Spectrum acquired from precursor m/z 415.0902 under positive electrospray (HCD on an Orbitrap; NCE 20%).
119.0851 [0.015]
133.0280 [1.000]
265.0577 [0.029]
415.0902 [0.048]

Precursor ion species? [M+H]+
Suggest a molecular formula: C21H13F3N2O4
Exercise: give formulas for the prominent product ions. 133.0280 C8H5O2+
Chemical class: Benzofurans / Benzofuranones
Groups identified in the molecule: ester, lactone, aniline nitrogen, benzene ring, pyridine, trifluoromethyl
Compound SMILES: O=C1OC(OC(=O)c2cccnc2Nc2cccc(C(F)(F)F)c2)c2ccccc21
Best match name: Talniflumate
